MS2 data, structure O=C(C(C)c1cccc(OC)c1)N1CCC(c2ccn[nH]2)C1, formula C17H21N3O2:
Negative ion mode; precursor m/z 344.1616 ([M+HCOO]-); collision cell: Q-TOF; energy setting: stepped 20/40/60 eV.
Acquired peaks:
(93.046; 19) C5H5N2-; (136.089; 40) C7H10N3-;
(298.158; 100) C17H20N3O2-
